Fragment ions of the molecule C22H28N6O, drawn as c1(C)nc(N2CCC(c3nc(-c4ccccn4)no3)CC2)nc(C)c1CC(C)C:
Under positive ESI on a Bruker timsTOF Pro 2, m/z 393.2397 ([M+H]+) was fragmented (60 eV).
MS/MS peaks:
Big peaks (over 30%):
149.096 / 175.111 / 192.151 / 218.166
Mid-size peaks (5 to 30%):
122.084 / 136.088 / 162.104 / 174.104 / 188.119 / 200.119 / 201.127 / 202.134 / 203.143 / 213.126 / 244.182 / 246.197
